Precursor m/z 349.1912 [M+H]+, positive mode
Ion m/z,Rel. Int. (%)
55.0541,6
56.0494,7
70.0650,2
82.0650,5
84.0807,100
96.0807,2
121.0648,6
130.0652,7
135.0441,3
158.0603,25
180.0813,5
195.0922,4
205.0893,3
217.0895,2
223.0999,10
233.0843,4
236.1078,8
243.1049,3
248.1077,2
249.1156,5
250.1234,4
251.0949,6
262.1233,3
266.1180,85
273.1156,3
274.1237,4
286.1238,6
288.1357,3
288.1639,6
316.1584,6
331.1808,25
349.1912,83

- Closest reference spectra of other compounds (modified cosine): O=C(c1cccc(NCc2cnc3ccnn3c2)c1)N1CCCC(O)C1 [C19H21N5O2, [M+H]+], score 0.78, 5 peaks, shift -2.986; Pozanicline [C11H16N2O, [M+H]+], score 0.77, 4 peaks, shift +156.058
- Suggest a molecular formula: C22H24N2O2
- Report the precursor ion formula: C22H25N2O2+
- Formula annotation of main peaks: 331.1808 C22H23N2O+; 266.1180 C17H16NO2+; 223.0999 C15H13NO+; 158.0603 C10H8NO+; 84.0807 C5H10N+
- Telltale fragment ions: 84.0807 = tetrahydropyridinium (piperidine type)
- Suggested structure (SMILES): COc1ccc(-c2cc(C(O)C3CCCCN3)c3ccccc3n2)cc1
- Instrument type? Orbitrap ID-X
- Collision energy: stepped or merged NCE 15/20/30/60
